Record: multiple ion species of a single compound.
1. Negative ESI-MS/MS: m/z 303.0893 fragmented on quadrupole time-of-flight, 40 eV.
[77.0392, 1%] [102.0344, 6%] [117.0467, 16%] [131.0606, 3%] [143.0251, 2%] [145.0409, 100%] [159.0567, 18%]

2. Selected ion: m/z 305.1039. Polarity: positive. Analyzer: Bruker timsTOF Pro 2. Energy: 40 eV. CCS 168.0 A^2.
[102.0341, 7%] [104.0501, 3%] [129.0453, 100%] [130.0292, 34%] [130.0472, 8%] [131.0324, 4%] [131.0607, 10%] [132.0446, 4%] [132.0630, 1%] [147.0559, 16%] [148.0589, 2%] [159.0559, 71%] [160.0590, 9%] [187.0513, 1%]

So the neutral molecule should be 304.0966 from 303.0893 as [M-H]-, 304.0966 from 305.1039 as [M+H]+.
FORMULA	C17H12N4O2
FRAGMENTS	from the [M+H]+ precursor, 159.0559 C9H7N2O+, 147.0559 C8H7N2O+, 131.0607 C8H7N2+, 130.0292 C8H4NO+, 129.0453 C8H5N2+
SMILES	N#Cc1ccccc1NC(=O)Cn1cnc2ccccc2c1=O
